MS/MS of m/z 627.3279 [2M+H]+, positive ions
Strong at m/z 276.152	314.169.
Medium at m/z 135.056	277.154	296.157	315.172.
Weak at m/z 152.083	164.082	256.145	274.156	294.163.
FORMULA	C15H21F2N3O2
FRAGMENTS	296.157 C15H20F2N3O+
SMILES	O=C(NCC(F)(F)C1(O)CCCCC1)c1n[nH]c2c1CCC2
INSTRUMENT	Bruker timsTOF Pro 2
COLLISION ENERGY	40 eV
CCS	263.6
